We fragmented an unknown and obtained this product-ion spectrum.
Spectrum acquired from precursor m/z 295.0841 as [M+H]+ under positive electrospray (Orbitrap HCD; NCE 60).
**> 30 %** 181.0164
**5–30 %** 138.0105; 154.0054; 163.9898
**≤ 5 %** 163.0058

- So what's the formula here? C14H15ClN2O3
- Write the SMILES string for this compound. O=c1c2ccc(Cl)cc2ncn1CC1(O)CCCOC1
